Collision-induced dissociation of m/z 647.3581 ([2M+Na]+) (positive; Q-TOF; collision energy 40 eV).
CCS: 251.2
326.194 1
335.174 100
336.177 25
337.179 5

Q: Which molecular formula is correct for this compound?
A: C19H24N2O2
Q: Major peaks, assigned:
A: 335.174 C19H24N2NaO2+
